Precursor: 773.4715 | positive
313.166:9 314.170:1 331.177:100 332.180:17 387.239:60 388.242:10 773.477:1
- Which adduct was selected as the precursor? [2M+H]+
- Assigned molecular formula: C21H30N4O3
- Structure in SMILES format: Cc1noc(C2CCN(C(=O)NCc3cccc(COC(C)(C)C)c3)CC2)n1
- What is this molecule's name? N-({3-[(tert-butoxy)methyl]phenyl}methyl)-4-(3-methyl-1,2,4-oxadiazol-5-yl)piperidine-1-carboxamide
- Which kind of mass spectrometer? Bruker timsTOF Pro 2
- Which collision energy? 20 eV
- Collision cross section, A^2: 279.0
